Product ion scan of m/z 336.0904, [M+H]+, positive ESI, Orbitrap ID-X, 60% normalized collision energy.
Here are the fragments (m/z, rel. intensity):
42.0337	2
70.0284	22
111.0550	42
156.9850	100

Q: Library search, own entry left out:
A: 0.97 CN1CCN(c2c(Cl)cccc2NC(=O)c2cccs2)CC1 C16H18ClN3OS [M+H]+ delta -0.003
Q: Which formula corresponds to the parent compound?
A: C16H15ClFN3O2
Q: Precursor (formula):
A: C16H16ClFN3O2+
Q: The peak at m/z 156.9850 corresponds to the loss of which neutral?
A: C9H13N3O
Q: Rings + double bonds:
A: 10
Q: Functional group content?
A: amide; benzene ring; pyrrolidine; pyrimidine; aryl fluoride; aryl chloride
Q: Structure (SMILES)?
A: Cc1nccc(OC2CCN(C(=O)c3c(F)cccc3Cl)C2)n1
